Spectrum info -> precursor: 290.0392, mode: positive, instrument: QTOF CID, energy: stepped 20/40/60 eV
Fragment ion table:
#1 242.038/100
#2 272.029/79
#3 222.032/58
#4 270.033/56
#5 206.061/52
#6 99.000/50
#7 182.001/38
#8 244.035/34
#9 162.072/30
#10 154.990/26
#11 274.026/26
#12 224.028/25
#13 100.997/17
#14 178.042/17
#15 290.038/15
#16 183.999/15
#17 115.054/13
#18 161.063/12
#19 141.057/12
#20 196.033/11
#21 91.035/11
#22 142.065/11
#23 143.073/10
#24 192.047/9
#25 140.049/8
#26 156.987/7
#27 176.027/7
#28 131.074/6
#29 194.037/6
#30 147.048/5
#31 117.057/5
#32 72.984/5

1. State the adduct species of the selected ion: [M+H]+
2. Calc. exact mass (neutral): 289.0317
3. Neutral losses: H2O (water) to 272.029
4. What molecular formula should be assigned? C12H10ClF2NO3
5. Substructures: carboxylic acid; amide; benzene ring; aryl chloride
6. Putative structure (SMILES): CC1(C(=O)Nc2ccc(Cl)c(C(=O)O)c2)CC1(F)F
7. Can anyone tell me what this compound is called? 2-chloro-5-(2,2-difluoro-1-methylcyclopropaneamido)benzoic acid
